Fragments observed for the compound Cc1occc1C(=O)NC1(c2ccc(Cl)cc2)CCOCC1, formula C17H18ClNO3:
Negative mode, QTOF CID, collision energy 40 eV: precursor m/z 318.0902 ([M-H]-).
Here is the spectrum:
81.034 [91]
111.002 [22]
123.033 [100]
134.061 [18]
176.072 [34]
178.008 [9]
236.048 [15]
260.051 [5]
CCS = 174.8
